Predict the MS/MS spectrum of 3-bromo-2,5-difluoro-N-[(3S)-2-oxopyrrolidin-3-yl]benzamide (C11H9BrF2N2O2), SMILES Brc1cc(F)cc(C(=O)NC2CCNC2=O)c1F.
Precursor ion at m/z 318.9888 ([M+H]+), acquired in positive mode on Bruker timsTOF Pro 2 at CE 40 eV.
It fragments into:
Peak: 84.045 / 8
Peak: 190.931 / 19
Peak: 217.941 / 6
Peak: 218.926 / 100
Peak: 243.957 / 6
CCS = 157.7
